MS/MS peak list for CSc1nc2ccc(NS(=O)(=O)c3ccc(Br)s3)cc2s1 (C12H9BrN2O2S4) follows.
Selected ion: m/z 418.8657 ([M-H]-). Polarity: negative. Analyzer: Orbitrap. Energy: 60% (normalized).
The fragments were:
strong (>30%): 160.9057 224.8674
medium (5-30%): 57.9751 78.9183 258.9452 259.9531 312.8685 339.8794
